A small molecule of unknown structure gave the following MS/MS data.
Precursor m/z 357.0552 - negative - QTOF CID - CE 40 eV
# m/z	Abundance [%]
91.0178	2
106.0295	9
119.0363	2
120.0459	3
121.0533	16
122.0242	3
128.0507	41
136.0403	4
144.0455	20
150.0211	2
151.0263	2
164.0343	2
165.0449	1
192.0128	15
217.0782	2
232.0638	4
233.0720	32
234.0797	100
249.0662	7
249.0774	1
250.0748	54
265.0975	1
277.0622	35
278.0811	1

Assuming [M-H]-, what neutral mass results? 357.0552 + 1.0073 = 358.0625 Da.
Taking C17H14N2O5S from the 149 candidates at 10 ppm (+0.4 ppm error, RDBE 12).
So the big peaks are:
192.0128 C9H6NO2S-, loss of C8H7NO3
136.0403 C7H6NO2-, loss of C10H7NO3S
128.0507 C9H6N-, loss of C8H7NO5S
121.0533 C7H7NO-, loss of C10H6NO4S
106.0295 C6H4NO-, loss of C11H9NO4S
The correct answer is 4-methoxy-3-(quinoline-8-sulfonamido)benzoic acid, C17H14N2O5S, SMILES COc1ccc(C(=O)O)cc1NS(=O)(=O)c1cccc2cccnc12.
